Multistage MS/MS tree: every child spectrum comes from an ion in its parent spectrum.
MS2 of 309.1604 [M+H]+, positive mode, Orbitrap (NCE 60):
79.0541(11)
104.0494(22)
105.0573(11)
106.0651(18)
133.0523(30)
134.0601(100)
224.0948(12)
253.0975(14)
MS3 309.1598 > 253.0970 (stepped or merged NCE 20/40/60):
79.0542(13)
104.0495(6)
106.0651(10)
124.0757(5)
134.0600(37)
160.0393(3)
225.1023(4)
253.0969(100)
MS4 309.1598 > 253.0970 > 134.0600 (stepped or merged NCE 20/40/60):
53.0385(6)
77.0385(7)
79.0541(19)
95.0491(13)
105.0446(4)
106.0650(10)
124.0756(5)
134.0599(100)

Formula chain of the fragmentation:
C19H21N2O2+ -(C4H8)-> C15H13N2O2+ -(C7H5NO)-> C8H8NO+
Which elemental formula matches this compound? C19H20N2O2
Output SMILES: CCCCN(C(=O)c1cc2nc(C)ccc2o1)c1ccccc1
